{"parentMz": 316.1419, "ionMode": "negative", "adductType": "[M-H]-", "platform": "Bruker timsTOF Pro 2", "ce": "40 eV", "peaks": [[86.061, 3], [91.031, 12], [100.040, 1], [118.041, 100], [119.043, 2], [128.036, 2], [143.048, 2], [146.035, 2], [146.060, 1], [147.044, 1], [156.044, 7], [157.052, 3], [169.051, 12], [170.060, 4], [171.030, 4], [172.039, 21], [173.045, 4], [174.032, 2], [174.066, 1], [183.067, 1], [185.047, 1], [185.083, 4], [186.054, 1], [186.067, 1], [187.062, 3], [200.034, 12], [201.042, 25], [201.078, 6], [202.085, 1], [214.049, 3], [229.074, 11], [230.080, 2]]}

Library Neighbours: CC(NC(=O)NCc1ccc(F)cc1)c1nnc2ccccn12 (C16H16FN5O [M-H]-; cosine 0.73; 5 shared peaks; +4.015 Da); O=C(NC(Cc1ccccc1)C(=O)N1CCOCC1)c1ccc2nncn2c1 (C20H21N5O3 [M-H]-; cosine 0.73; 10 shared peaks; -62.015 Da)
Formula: C15H19N5O3
Smiles: c1cc2nncn2cc1C(=O)NC(CC)C(=O)N1CCOCC1
